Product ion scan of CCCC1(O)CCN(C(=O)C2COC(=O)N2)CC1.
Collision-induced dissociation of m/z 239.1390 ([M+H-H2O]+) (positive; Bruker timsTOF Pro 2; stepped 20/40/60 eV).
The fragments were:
67.0542 34 C5H7+
79.0543 11 C6H7+
81.0700 16 C6H9+
96.0813 10 C6H10N+
109.1017 100 C8H13+
124.1125 56 C8H14N+
126.1282 17 C8H16N+
131.0450 13 C4H7N2O3+
138.1285 11 C9H16N+
152.1077 21 C9H14NO+
221.1288 13 C12H17N2O2+
239.1398 30 C12H19N2O3+
Collision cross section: 157.2
